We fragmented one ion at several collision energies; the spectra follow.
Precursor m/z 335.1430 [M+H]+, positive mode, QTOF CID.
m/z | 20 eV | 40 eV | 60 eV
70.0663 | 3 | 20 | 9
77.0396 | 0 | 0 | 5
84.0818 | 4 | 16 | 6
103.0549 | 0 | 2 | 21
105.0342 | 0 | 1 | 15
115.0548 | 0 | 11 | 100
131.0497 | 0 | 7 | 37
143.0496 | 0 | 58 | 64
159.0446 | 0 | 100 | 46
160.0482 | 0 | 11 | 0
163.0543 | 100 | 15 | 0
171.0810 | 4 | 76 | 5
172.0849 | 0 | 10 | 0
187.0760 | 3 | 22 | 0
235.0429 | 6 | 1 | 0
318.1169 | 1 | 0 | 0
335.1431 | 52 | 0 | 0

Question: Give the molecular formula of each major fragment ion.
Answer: 171.0810 C12H11O+; 143.0496 C10H7O+; 115.0548 C9H7+; 84.0818 C5H10N+; 70.0663 C4H8N+
Question: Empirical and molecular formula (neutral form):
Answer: C17H22N2O3S
Question: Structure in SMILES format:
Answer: CCOc1ccc(S(=O)(=O)NCC2CCCN2)c2ccccc12
